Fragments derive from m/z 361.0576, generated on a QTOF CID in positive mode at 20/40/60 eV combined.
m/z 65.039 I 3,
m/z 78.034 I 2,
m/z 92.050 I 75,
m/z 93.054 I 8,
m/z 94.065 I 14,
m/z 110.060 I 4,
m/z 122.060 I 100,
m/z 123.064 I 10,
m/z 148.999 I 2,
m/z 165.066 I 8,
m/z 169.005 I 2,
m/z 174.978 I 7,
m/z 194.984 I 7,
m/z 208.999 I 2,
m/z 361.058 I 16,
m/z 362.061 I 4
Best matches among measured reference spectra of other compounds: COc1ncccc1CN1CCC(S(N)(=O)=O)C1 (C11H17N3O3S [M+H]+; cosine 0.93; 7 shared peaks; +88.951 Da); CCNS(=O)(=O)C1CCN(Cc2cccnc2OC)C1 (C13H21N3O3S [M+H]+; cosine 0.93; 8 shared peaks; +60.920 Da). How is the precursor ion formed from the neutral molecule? [M+H]+. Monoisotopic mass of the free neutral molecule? 360.0504. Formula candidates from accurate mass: C13H11F3N4O3S (-0.2 ppm), C12H13ClF4N2O4 (+0.9 ppm), C17H16Cl2F2O2 (+2.2 ppm), C19H9FN4OS (+6.1 ppm), C15H15Cl2F5 (+9.0 ppm); 157 CHNOPSFCl formulas within 10 ppm. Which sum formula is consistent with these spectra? C13H11F3N4O3S. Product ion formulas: 174.978 C5HF2N2OS+; 165.066 C8H9N2O2+; 122.060 C7H8NO+; 94.065 C6H8N+; 92.050 C6H6N+. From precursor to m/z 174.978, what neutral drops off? C8H11FN2O2. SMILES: COc1ncccc1CNC(=O)C(=O)Nc1nc(C(F)(F)F)cs1.
